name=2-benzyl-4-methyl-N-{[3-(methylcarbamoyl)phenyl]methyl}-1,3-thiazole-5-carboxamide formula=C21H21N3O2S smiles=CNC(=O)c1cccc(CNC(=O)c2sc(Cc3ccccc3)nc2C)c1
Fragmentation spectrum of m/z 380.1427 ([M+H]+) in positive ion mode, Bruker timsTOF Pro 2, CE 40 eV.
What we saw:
mz,intensity,formula
216.0482,100,C12H10NOS+
349.1017,62,C20H17N2O2S+
148.0764,41,C9H10NO+
119.0499,40,C8H7O+
188.0534,18,C11H10NS+
112.0220,12,C5H6NS+
91.0551,8,C7H7+
230.0512,7,C12H10N2OS+
190.0692,5,C11H12NS+
214.0325,3,C12H8NOS+
120.0816,3,C8H10N+
306.0950,2,C19H16NOS+
292.0788,2,C18H14NOS+
CCS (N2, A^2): 185.8
